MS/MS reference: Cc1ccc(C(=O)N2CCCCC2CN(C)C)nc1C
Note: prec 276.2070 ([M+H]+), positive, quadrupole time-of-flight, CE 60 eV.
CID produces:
133.077; 3% <C8H9N2+> / 124.076; 2% <C7H10NO+> / 120.081; 4% / 106.066; 100% <C7H8N+> / 79.055; 58% <C6H7+> /
77.039; 64% <C6H5+>
Collision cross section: 168.5
